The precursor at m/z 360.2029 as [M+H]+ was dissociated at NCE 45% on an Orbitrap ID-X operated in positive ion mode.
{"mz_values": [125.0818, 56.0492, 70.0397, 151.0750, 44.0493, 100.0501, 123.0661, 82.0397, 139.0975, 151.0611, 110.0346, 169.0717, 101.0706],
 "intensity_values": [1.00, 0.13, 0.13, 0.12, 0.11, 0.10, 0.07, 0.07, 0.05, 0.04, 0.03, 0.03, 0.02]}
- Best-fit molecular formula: C18H25N5O3
- SMILES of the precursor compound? COc1ccc(CC(C)CNC(=O)N2CCn3cnnc3C2)cc1OC
